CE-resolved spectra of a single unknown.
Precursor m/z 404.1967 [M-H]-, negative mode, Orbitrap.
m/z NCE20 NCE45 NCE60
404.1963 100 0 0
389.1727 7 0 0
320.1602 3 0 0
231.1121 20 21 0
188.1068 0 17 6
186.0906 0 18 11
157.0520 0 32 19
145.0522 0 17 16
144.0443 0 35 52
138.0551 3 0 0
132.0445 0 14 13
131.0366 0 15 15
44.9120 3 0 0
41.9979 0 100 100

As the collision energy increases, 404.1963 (C24H26N3O3-) gives way to 41.9979 (CNO-) as the dominant ion.
Fragments	231.1121 C13H15N2O2-; 188.1068 C12H14NO-; 186.0906 C12H12NO-; 157.0520 C10H7NO-; 145.0522 C9H7NO-; 144.0443 C9H6NO-; 132.0445 C8H6NO-; 131.0366 C8H5NO-
Formula	C24H27N3O3
Smiles	c1[nH]c2ccc(OC)cc2c1CCNC(=O)C(C(C)C)N1Cc2ccccc2C1=O
Name	EiM08-27874
